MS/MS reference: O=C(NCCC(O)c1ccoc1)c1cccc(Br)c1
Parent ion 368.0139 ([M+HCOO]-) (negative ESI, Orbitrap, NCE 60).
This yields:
{m/z 41.9980, Int. 0.24 [CNO-] / m/z 44.9976, Int. 0.47 / m/z 67.0183, Int. 0.06 [C4H3O-] / m/z 78.9182, Int. 1.00 [Br-] / m/z 109.0289, Int. 0.05 [C6H5O2-] / m/z 197.9553, Int. 0.13 [C7H5BrNO-]}
